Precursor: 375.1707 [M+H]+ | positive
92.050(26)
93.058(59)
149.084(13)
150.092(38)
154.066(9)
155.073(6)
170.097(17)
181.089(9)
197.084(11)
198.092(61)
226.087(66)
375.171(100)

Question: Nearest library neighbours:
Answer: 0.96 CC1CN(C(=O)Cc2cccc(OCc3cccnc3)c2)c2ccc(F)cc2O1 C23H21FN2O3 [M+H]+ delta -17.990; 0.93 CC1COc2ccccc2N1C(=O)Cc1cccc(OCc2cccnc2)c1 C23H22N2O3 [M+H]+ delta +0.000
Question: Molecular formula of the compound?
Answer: C23H22N2O3
Question: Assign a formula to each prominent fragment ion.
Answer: 226.087 C14H12NO2+, 198.092 C13H12NO+, 93.058 C6H7N+
Question: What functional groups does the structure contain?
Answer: amide, benzene ring, pyridine
Question: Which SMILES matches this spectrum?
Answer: Cc1ccc2c(c1)OCCN2C(=O)Cc1cccc(OCc2cccnc2)c1
Question: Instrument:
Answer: Bruker timsTOF Pro 2
Question: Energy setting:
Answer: 20/40/60 eV combined
Question: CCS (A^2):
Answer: 180.5
